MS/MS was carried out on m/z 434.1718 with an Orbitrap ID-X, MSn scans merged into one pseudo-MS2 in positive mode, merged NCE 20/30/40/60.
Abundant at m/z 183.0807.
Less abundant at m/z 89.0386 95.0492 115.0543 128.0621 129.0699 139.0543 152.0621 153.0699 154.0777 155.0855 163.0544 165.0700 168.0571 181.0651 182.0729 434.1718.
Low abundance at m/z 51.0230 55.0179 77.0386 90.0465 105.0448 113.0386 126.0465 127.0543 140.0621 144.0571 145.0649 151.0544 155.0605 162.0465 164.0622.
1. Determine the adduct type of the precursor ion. [M+H]+
2. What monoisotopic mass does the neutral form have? 433.1638
3. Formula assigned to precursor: C24H24N3O5+
4. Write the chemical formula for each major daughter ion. 183.0807 C13H11O+, 168.0571 C12H8O+, 165.0700 C13H9+, 155.0855 C12H11+, 153.0699 C12H9+, 152.0621 C12H8+, 139.0543 C11H7+, 115.0543 C9H7+
5. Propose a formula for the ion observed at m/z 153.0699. C12H9+
6. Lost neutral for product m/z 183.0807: C11H13N3O4
7. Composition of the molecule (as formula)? C24H23N3O5
8. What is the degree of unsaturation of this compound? 15
9. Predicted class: Benzene and substituted derivatives / Diphenylethers
10. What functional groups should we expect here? tertiary amine; nitro; carbamate; benzene ring; piperazine
11. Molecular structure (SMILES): O=C(Oc1ccc([N+](=O)[O-])cc1)N1CCN(Cc2cccc(Oc3ccccc3)c2)CC1
